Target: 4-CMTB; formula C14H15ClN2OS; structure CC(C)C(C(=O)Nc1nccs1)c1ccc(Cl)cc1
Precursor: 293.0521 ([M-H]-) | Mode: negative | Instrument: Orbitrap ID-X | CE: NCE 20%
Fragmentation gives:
99.002/216[C3H3N2S-] 167.063/228[C10H12Cl-] 211.060/37 293.051/1000[C14H14ClN2OS-]
